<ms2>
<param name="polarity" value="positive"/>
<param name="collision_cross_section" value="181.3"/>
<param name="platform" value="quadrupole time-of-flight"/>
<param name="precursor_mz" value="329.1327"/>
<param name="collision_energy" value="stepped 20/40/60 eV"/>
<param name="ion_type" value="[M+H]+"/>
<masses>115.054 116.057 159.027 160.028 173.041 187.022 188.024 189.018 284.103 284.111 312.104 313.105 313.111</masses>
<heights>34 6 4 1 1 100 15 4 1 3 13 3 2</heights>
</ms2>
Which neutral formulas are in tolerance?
C18H20N2O2S (+2.7 ppm), C8H18F2N8O2S (+3.9 ppm), C10H17ClN10O (-6.4 ppm), C15H16N6O3 (-9.0 ppm), C12H25ClN2O4S (+9.3 ppm); 62 CHNOPSFCl formulas within 10 ppm
Anyone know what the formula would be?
C18H20N2O2S
Key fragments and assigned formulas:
312.104 C18H18NO2S+, 187.022 C11H7OS+, 159.027 C10H7S+
Best-matching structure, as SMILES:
NC(=O)CN(C(=O)c1cc(-c2ccccc2)cs1)C1CCCC1
Any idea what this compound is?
2-[N-cyclopentyl-1-(4-phenylthiophen-2-yl)formamido]acetamide
